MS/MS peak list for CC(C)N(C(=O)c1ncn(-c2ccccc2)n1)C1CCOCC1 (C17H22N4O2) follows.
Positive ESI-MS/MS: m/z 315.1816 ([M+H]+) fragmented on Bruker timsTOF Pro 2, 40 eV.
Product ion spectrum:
low, below 5% at m/z 171.0675 [C9H7N4+].
mid, 5-30% at m/z 189.0786 [C9H9N4O+] 190.0649.
high, above 30% of base peak at m/z 172.0515 [C9H6N3O+].
